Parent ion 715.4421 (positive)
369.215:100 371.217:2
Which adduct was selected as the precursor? [2M+Na]+. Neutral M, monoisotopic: 346.2256. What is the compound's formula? C20H30N2O3. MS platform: Bruker timsTOF Pro 2. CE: 40 eV. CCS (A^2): 269.5.
